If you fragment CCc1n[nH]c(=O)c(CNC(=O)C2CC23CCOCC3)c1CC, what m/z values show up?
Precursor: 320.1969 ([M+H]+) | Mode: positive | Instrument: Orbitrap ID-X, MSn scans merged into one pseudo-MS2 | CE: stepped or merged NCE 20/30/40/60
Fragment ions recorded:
165.1021	100	C9H13N2O+
182.1287	64	C9H16N3O+
91.0540	57	C7H7+
93.0697	48	C7H9+
137.1072	42	C8H13N2+
320.1968	41	C17H26N3O3+
183.1127	33
95.0489	33	C6H7O+
67.0541	25	C5H7+
51.0229	22	C4H3+
65.0385	21	C5H5+
77.0384	12	C6H5+
109.0759	12	C6H9N2+
82.0650	10	C5H8N+
139.0752	7	C8H11O2+
302.1866	7	C17H24N3O2+
